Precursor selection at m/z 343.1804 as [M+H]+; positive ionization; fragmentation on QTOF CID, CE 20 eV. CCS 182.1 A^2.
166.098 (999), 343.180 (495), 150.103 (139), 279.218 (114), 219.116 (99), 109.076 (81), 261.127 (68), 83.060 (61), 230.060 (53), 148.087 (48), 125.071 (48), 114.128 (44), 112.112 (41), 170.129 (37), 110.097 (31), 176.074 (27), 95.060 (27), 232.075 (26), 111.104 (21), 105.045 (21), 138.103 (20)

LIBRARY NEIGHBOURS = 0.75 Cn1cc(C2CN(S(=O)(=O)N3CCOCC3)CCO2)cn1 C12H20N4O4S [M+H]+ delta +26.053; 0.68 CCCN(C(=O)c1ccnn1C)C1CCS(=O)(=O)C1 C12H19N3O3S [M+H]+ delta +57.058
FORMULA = C15H26N4O3S
FRAGMENTS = 261.127 C11H21N2O3S+, 219.116 C9H19N2O2S+, 166.098 C8H12N3O+, 150.103 C8H12N3+, 109.076 C6H9N2+
RDBE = 5
GROUPS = sulfonamide, piperidine, morpholine, pyrazole
SMILES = CC1CC(C)CN(S(=O)(=O)N2CCOC(c3cnn(C)c3)C2)C1
